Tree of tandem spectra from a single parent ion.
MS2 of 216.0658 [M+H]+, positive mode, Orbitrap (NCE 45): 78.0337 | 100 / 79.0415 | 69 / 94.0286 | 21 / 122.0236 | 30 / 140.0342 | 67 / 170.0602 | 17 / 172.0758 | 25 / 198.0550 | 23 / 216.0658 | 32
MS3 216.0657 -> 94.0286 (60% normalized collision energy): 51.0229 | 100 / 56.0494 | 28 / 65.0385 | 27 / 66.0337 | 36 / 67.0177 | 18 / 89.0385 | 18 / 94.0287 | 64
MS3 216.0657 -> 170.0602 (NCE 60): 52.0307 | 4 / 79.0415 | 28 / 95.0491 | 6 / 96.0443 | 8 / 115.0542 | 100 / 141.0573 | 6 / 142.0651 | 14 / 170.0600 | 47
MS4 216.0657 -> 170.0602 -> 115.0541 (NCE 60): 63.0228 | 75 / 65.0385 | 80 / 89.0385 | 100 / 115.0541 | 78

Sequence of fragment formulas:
C12H10NO3+ -(C7H6O2)-> C5H4NO+
C12H10NO3+ -(CH2O2)-> C11H8NO+ -(C2HNO)-> C9H7+
1. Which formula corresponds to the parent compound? C12H9NO3
2. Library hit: 3-phenoxypyridine-4-carboxylic acid
3. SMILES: O=C(O)c1ccncc1Oc1ccccc1
